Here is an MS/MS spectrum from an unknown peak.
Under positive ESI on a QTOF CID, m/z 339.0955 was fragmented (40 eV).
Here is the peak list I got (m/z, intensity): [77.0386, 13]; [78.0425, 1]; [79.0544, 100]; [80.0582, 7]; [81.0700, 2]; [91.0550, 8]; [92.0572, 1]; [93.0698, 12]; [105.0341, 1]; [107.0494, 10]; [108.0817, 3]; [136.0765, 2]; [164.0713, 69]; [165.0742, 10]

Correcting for [M+H]+, the parent compound comes out at 339.0955 - 1.0073 = 338.0882 Da.
Note: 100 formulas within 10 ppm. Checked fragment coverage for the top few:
C11H19N2O8P +1.0 ppm, 97%
C8H16Cl2N10O -1.0 ppm, 97%
C16H13F3N2O3 +1.2 ppm, 97%
C11H11FN8O4 -1.5 ppm, 97%
C14H10N8O3 +1.9 ppm, 97%
C14H10N8O3 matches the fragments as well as C16H13F3N2O3; still, the formula is C16H13F3N2O3 (+1.2 ppm, RDBE 10).
Assign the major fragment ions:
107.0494 C7H7O+, loss of C9H7F3N2O2
93.0698 C7H9+, loss of C9H5F3N2O3
79.0544 C6H7+, loss of C10H7F3N2O3
77.0386 C6H5+, loss of C10H9F3N2O3; phenyl
Structural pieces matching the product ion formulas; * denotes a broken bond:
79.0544 *C1CC=CCC1*
77.0386 *C1CC=CCC1*
Identified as O=C(CN1C(=O)C2CC=CCC2C1=O)Nc1ccc(F)c(F)c1F (molecular formula C16H13F3N2O3).
